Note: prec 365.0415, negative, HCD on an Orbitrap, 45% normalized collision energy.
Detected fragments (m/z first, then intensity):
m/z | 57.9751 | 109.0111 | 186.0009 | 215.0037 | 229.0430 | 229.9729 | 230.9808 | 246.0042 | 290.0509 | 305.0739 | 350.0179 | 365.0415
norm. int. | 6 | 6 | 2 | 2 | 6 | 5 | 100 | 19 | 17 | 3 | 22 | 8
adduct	[M-H]-
neutral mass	366.0497
precursor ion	C19H13N2O2S2-
formula	C19H14N2O2S2
rdbe	14
groups	methoxy; benzene ring; thiophene; pyrimidine
smiles	COc1ccc(-c2csc3[nH]c(=S)n(-c4ccccc4)c(=O)c23)cc1
